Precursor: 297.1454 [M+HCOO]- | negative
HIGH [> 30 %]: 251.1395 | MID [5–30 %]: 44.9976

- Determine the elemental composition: C13H20N2O3
- What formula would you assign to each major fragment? 251.1395 C13H19N2O3-
- Structure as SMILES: Cc1noc(C)c1C(=O)NCC1(CO)CCCC1
- MS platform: Orbitrap ID-X
- Energy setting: NCE 15%
